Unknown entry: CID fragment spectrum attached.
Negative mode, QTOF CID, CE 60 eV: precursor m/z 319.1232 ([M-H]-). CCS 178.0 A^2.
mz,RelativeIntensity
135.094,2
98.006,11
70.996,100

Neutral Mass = 320.1307
Precursor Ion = C15H19N4O2S-
Formula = C15H20N4O2S
Groups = amide; pyrazole; thiazole
Smiles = CCn1cc(C2OCCC2C(=O)NCc2scnc2C)cn1
